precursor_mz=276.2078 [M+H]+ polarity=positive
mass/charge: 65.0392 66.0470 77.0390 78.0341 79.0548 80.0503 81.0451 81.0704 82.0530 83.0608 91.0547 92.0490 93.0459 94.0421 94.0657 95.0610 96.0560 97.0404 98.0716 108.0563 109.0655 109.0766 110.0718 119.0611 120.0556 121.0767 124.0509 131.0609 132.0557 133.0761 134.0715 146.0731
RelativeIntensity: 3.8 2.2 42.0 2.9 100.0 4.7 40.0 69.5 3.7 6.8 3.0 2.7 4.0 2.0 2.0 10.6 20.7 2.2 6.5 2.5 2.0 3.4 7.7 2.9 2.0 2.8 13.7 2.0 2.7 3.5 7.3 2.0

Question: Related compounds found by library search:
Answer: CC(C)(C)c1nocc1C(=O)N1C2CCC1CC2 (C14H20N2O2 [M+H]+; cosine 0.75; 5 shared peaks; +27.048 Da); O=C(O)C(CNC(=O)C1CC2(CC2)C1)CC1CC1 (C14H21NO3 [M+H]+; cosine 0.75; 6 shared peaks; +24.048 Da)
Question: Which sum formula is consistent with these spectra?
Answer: C16H25N3O
Question: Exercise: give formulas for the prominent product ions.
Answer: 124.0509 C5H6N3O+, 110.0718 C5H8N3+, 96.0560 C4H6N3+, 95.0610 C5H7N2+, 81.0704 C6H9+, 81.0451 C4H5N2+, 79.0548 C6H7+, 77.0390 C6H5+
Question: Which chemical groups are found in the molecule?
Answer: amide, pyrazole
Question: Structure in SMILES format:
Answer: Cc1c(NC(=O)C2CC2C2CC2)cnn1CCC(C)C
Question: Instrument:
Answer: Bruker timsTOF Pro 2
Question: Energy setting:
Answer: 60 eV
Question: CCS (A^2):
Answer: 180.3
